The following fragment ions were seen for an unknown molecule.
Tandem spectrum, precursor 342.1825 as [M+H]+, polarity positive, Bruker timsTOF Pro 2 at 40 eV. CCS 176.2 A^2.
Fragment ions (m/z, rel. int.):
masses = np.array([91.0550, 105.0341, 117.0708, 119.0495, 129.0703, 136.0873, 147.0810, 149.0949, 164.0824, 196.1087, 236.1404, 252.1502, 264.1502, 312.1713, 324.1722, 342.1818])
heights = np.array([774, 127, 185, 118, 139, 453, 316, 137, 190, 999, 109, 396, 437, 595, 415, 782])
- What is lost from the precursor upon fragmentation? CH2O (formaldehyde) to 312.1713
- Neutral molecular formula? C19H23N3O3
- Which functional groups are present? ester; methoxy; benzene ring
- Structure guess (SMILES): COC(=O)C1CCc2nnc(C3OCCC3c3ccccc3)n2CC1
